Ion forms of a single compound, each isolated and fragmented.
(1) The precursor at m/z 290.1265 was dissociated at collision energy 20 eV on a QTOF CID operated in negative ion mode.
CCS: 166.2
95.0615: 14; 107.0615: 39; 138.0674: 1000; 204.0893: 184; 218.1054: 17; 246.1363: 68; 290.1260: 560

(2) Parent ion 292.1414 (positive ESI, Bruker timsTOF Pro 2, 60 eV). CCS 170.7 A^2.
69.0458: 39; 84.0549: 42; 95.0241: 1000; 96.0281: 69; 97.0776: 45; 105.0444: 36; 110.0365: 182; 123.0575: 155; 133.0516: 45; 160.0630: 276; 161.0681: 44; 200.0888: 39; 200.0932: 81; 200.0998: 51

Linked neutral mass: 291.1338 from 290.1265 as [M-H]-, 291.1341 from 292.1414 as [M+H]+
1. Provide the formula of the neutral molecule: C13H17N5O3
2. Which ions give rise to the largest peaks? from the [M-H]- precursor, 246.1363 C12H16N5O-, 204.0893 C9H10N5O-, 138.0674 C6H8N3O-, 107.0615 C6H7N2-
3. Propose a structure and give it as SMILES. CCn1cc(C(=O)Nc2ccn(C(C)(C)C(=O)O)n2)cn1
